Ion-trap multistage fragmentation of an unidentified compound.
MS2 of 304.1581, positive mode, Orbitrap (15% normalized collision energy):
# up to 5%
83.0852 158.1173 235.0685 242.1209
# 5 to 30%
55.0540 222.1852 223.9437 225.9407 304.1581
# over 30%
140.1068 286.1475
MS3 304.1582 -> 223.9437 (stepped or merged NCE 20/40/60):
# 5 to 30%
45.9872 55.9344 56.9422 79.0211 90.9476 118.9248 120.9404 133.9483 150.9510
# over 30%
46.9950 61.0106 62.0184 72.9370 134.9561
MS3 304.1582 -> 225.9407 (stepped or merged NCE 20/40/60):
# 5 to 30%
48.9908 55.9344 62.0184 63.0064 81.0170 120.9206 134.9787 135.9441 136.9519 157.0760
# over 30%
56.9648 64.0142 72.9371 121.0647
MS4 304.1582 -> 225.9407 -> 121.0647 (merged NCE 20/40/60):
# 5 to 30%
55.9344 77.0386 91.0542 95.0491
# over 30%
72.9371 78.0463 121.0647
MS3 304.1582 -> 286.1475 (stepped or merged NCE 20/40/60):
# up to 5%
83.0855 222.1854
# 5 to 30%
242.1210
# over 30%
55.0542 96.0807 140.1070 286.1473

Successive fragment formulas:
C14H26NO4S+ -(H2O)-> C14H24NO3S+
adduct	[M+H]+
formula	C14H25NO4S
smiles	O=C(O)CCC1CCCN(S(=O)(=O)CCC2CCC2)C1
